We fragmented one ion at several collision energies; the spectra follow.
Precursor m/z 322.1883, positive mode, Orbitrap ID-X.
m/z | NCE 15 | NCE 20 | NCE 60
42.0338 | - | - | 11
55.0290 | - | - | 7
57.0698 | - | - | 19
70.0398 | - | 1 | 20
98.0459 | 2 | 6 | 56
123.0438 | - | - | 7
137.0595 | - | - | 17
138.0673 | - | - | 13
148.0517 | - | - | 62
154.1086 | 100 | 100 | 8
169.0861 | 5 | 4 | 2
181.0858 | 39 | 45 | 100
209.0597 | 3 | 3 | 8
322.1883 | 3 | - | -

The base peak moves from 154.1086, C6H12N5+, at the lowest energy to 181.0858, C10H13O3+, at the highest.
Adduct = [M+H]+
Fragments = 181.0858 C10H13O3+, 154.1086 C6H12N5+, 137.0595 C8H9O2+, 98.0459 C2H4N5+, 57.0698 C4H9+
Formula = C15H23N5O3
Smiles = CCCCn1nnc(NCc2cc(OC)c(OC)c(OC)c2)n1
